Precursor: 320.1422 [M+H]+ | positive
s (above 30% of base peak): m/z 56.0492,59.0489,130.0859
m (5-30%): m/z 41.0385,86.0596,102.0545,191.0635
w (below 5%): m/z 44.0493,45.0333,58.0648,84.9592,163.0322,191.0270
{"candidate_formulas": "C16H21N3O2S (-1.6 ppm), C11H21F4N3OS (+2.4 ppm), C24H17N (-3.7 ppm); 22 CHNOPSFCl formulas within 5 ppm", "formula": "C16H21N3O2S", "smiles": "s1cccc1-c1cc(C2CC2)n(CCNC(=O)COCC)n1", "instrument": "Orbitrap ID-X", "collision_energy": "60% (normalized)"}
